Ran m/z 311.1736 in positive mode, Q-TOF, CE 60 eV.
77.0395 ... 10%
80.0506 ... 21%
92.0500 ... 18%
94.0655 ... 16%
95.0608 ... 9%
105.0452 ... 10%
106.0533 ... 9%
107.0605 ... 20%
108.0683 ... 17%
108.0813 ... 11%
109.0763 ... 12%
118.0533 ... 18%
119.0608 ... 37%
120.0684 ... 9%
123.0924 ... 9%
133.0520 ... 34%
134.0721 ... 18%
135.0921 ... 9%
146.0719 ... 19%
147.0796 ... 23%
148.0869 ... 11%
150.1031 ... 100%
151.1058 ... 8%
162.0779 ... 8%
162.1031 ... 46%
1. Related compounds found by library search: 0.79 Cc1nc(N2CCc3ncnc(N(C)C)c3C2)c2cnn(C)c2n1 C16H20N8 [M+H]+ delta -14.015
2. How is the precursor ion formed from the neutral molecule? [M+H]+
3. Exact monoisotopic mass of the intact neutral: 310.1654
4. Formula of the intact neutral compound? C15H18N8
5. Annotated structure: n1(C)ncc2c(N3CCc4ncnc(N(C)C)c4C3)ncnc21
